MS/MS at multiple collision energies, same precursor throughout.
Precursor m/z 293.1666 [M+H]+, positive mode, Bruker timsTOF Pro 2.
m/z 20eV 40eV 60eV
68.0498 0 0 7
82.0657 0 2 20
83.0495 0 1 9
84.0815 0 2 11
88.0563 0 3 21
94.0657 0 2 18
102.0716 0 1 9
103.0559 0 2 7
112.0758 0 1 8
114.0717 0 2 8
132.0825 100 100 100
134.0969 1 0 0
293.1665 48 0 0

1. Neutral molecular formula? C16H21FN2O2
2. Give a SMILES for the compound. O=C(CN1CC(F)CC1CO)N1CCc2ccccc2C1
